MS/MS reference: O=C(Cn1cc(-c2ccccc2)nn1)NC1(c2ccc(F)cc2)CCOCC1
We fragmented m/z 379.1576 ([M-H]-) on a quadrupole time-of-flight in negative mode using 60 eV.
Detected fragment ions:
strong (>30%): 101.0395 [C8H5-] 116.0505 [C8H6N-]
medium (5-30%): 117.0465 144.0573 [C8H6N3-]
weak (<5%): 89.0391 [C7H5-] 115.0429 171.0553 [C10H7N2O-] 173.0728
